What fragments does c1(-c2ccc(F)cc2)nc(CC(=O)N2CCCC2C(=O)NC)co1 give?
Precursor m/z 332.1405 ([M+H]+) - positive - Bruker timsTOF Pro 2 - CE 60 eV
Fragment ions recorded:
s above 30% of base peak: 70.066 [C4H8N+], 121.045
m 5-30%: 95.029 [C6H4F+], 101.039, 123.025, 148.057 [C9H7FN+]
w below 5%: 75.023 [C6H3+], 83.013, 129.045 [C8H5N2+], 204.046 [C11H7FNO2+]
CCS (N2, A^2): 172.6
